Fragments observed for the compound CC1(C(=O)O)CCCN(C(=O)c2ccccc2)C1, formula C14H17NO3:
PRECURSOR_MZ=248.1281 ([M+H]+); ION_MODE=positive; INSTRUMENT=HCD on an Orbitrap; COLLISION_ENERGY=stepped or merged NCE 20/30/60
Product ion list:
53.0384 / 0.02
77.0383 / 0.14
95.0489 / 0.30
98.0962 / 0.06
105.0332 / 1.00
119.0489 / 0.02
202.1226 / 0.48
230.1177 / 0.20
248.1280 / 0.14
